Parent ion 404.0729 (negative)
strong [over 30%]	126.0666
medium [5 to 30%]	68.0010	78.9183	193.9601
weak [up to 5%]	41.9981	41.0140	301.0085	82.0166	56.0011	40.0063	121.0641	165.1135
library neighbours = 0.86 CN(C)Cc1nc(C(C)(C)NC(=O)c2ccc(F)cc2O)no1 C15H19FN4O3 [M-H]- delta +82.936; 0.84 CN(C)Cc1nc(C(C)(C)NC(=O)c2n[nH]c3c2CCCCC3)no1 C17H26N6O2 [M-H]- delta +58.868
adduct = [M-H]-
formula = C17H20BrN5O2
fragments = 126.0666 C5H8N3O-, 78.9183 Br-, 68.0010 C2N2O-
smiles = CN(C)Cc1nc(C(C)(C)NC(=O)c2cc3ccc(Br)cc3[nH]2)no1
instrument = Orbitrap ID-X
collision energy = 60% (normalized)
